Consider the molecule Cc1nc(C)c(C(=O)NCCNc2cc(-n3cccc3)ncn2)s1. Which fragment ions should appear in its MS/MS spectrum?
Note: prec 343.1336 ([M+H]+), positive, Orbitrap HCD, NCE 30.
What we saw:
140.0163:100[C6H6NOS+] 183.0586:30[C8H11N2OS+] 343.1330:24[C16H19N6OS+] 161.0820:15[C8H9N4+] 187.0978:11[C10H11N4+] 325.1228:10[C16H17N6S+] 230.1036:5[C11H12N5O+]
